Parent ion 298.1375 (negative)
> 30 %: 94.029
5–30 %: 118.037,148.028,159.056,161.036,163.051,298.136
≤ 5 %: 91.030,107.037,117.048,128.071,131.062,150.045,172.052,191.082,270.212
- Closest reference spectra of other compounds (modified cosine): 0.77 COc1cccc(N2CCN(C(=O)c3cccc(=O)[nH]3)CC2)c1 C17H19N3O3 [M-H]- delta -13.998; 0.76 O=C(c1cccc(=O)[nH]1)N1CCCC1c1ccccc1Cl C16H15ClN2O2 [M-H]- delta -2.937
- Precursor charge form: [M-H]-
- Mass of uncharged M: 299.1445
- Formula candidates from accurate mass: C14H19F2N3O2 (+0.8 ppm), C9H22FN5O3S (+6.8 ppm), C8H22ClN7O3 (-8.3 ppm), C10H15F2N9 (+9.8 ppm); 24 CHNOPSFCl formulas within 10 ppm
- Molecular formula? C14H19F2N3O2
- rdbe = 6
- Please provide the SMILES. FC(F)CN1CCN(C(=O)c2cccc(=O)[nH]2)CC1CC
- MS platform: Bruker timsTOF Pro 2
- Collision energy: 40 eV
- Collision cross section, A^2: 176.8
